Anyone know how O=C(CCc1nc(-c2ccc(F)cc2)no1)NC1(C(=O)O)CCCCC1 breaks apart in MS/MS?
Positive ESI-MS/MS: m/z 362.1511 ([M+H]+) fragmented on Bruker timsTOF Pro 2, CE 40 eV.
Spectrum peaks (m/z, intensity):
strong (>30%): 98.097 137.052 148.056 191.062
medium (5-30%): 81.070 100.040 163.068 174.036 219.057
weak (<5%): 95.030 127.075 149.052 152.107 164.051 180.102
CCS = 184.8
